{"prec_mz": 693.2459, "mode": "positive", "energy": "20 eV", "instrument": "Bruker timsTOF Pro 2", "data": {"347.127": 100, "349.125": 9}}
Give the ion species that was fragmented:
[2M+H]+
How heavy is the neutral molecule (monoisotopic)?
346.1197
Molecular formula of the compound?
C17H19ClN4O2
Key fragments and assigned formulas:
347.127 C17H20ClN4O2+
